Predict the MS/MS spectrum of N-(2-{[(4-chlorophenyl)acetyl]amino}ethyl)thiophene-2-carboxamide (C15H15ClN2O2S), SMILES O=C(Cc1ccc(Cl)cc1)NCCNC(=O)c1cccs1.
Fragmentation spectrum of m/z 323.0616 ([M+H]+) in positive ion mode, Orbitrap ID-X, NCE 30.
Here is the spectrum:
m/z 154.0318 [100%] = C7H8NOS+; 110.9895 [54%] = C5H3OS+; 195.0682 [40%] = C10H12ClN2+; 196.0523 [24%] = C10H11ClNO+; 171.0585 [16%] = C7H11N2OS+; 153.0477 [13%] = C7H9N2S+; 125.0150 [5%] = C7H6Cl+; 87.0549 [4%] = C3H7N2O+; 44.0493 [3%] = C2H6N+.
